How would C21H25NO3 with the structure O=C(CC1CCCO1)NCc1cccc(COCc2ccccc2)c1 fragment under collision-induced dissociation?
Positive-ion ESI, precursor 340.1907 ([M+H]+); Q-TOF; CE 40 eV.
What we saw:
Ion m/z | I | Annotation
71.0493 | 3 | C4H7O+
77.0384 | 4 | C6H5+
79.0541 | 5 | C6H7+
91.0546 | 15 | C7H7+
103.0545 | 4 | C8H7+
105.0703 | 100 | C8H9+
120.0809 | 4 | C8H10N+
121.0650 | 4 | C8H9O+
166.0775 | 4 | 
178.0781 | 17 | C14H10+
181.1014 | 6 | C14H13+
193.1012 | 8 | C15H13+
CCS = 180.8
